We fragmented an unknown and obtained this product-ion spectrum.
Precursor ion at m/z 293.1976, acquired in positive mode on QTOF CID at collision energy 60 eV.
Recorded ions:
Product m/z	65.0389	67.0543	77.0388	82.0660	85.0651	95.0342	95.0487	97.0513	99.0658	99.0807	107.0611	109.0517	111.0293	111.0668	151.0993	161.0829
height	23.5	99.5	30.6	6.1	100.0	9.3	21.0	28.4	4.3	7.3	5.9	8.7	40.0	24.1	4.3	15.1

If [M+H]+ is correct, the neutral compound is 293.1976 - 1.0073 = 292.1903 Da.
Mass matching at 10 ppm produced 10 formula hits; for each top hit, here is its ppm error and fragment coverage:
C8H24N10S -1.0 ppm, 73%
C15H24N4O2 +1.4 ppm, 88%
C8H21FN10O +6.6 ppm, 73%
C13H23F3N4 +9.7 ppm, 83%
Top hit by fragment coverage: C15H24N4O2 [+1.4 ppm, RDBE 6]
Breaking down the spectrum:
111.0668 C4H7N4+, loss of C11H18O2
111.0293 C3H3N4O+, loss of C12H22O
97.0513 C3H5N4+, loss of C12H20O2
85.0651 C5H9O+, loss of C10H16N4O
77.0388 C6H5+, loss of C9H20N4O2
67.0543 C5H7+, loss of C10H18N4O2
65.0389 C5H5+, loss of C10H20N4O2
The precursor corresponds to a C15H24N4O2 species with structure C1CC1(CCOC)C(=O)Nc1ncn(C2CCCCC2)n1.
